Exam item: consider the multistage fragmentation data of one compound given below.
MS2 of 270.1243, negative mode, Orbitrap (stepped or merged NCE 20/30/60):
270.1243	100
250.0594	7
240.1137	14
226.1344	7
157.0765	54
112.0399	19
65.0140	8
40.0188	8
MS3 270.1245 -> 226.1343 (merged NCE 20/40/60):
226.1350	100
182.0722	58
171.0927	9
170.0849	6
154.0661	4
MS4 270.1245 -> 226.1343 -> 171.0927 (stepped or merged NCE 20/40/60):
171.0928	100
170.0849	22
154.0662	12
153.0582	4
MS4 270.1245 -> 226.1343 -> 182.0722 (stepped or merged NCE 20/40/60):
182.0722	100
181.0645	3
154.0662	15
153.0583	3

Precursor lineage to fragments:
C15H16N3O2- -(CO2)-> C14H16N3- -(C3H5N)-> C11H11N2-
C15H16N3O2- -(CO2)-> C14H16N3- -(C3H8)-> C11H8N3-
- Ionization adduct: [M-H]-
- Determine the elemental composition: C15H17N3O2
- Identify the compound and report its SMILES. Cc1ccc(-c2cc(C(=O)NC3(CO)CC3)[nH]n2)cc1
